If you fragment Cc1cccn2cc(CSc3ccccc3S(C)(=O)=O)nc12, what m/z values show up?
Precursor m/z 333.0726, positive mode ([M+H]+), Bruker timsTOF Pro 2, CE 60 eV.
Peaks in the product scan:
91.0546 (0.027)
92.0496 (0.337)
104.0498 (0.021)
117.0573 (0.022)
118.0657 (0.037)
119.0609 (0.987)
131.0608 (0.052)
145.0766 (1.000)
